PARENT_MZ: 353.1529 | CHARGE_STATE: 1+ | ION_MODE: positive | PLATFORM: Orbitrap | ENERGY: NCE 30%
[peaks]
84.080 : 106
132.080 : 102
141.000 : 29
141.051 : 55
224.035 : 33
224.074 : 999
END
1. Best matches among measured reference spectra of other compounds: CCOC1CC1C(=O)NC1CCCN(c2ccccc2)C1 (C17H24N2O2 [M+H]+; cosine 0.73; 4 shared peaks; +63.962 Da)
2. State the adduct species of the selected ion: [M+H]+
3. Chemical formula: C17H24N2O4S
4. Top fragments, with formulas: 224.074 C11H14NO2S+; 132.080 C9H10N+; 84.080 C5H10N+
5. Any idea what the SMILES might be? O=C(NCC1CCCO1)C1CCCCN1S(=O)(=O)c1ccccc1
